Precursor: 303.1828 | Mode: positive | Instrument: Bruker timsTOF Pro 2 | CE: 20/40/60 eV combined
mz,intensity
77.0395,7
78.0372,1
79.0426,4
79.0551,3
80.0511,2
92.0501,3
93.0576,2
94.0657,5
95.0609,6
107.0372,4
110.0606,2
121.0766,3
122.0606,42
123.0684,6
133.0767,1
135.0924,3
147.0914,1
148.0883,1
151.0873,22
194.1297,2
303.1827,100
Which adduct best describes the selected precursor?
[M+H]+
Computed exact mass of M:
302.1743
Which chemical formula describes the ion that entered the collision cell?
C16H23N4O2+
What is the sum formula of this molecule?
C16H22N4O2
Which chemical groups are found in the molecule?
alcohol, methoxy, tertiary amine, pyridine, pyrrolidine, pyrazole
SMILES:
COc1cccc(CN2CC(CO)C(c3cnn(C)c3)C2)n1
